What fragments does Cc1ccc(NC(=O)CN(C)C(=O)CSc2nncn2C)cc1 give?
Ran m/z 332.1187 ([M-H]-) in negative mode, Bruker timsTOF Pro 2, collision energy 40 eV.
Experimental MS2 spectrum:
strong (over 30%):
106.066 / 114.014 / 177.103
weak (up to 5%):
114.984
